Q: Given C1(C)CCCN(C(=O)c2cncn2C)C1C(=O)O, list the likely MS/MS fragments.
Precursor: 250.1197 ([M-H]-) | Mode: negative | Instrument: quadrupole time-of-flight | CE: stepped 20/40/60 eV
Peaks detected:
[81.0451:30] [C4H5N2-], [122.0605:6] [C7H8NO-], [124.0764:48] [C7H10NO-], [206.1298:100] [C11H16N3O-], [250.1198:65] [C12H16N3O3-]
CCS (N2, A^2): 167.0
